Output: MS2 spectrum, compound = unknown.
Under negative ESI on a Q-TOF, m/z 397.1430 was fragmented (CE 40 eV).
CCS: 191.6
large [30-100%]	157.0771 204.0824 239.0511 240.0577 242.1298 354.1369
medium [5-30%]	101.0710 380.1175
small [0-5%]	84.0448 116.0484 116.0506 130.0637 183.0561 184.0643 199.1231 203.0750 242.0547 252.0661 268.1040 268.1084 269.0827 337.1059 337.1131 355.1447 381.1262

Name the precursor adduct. [M-H]-. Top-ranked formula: C21H23ClN4O2. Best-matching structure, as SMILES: NC(=O)NCCCC(=O)NCC(c1ccccc1Cl)c1c[nH]c2ccccc12.
